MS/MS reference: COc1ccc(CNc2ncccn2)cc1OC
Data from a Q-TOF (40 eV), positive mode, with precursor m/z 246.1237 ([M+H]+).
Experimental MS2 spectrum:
intense (above 30% of base peak) at m/z 107.049 [C7H7O+] / 108.056 [C5H6N3+] / 151.076 [C9H11O2+].
moderate (5-30%) at m/z 79.029 [C4H3N2+] / 81.044 [C4H5N2+] / 90.046 [C7H6+] / 91.054 [C7H7+] / 106.042 [C5H4N3+] / 118.043 / 135.046 [C8H7O2+] / 136.051.
faint (below 5%) at m/z 77.038 [C6H5+].
